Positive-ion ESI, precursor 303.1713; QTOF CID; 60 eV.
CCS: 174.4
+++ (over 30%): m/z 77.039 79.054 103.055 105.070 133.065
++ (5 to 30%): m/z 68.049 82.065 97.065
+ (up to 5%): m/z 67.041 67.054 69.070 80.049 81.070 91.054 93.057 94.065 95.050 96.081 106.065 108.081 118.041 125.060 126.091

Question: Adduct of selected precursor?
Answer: [M+H]+
Question: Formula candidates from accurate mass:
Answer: C17H22N2O3 (+3.2 ppm), C10H19FN8O2 (+8.4 ppm), C17H25ClF2 (+9.1 ppm); 22 CHNOPSFCl formulas within 10 ppm
Question: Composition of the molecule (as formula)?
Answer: C17H22N2O3
Question: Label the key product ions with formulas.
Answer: 133.065 C9H9O+, 105.070 C8H9+, 103.055 C8H7+, 97.065 C6H9O+, 82.065 C5H8N+, 79.054 C6H7+, 77.039 C6H5+, 68.049 C4H6N+
Question: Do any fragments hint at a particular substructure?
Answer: 77.039 = phenyl
Question: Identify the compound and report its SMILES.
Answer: O=C(NCc1cccc2c1OCC2)C12CNCC1CCOC2
